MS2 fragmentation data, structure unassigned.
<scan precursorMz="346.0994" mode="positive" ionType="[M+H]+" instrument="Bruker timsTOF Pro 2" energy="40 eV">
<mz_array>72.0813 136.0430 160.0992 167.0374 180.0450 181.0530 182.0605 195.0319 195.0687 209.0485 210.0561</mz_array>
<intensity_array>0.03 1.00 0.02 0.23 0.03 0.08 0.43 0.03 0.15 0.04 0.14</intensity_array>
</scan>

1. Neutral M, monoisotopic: 345.0914
2. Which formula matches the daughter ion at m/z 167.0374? C8H8ClN2+
3. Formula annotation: C14H20ClN3O3S
4. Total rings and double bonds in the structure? 6
5. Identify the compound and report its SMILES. CCS(=O)(=O)N(C)CC(=O)N1CCN(C)c2ccc(Cl)cc21
